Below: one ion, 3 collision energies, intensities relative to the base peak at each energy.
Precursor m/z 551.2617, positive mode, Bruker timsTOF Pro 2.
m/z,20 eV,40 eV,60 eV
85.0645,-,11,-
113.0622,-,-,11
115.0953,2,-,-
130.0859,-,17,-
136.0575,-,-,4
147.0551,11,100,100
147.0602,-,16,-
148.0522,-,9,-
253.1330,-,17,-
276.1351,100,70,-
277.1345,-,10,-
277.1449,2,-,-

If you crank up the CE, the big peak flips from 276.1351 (C14H18N3O3+) to 147.0551 (C8H7N2O+).
Q: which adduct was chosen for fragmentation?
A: [2M+H]+
Q: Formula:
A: C14H17N3O3
Q: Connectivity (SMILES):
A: O=C(NCc1ccc2[nH]c(=O)[nH]c2c1)C1CCCOC1
Q: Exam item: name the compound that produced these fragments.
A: N-[(2-oxo-2,3-dihydro-1H-1,3-benzodiazol-5-yl)methyl]oxane-3-carboxamide
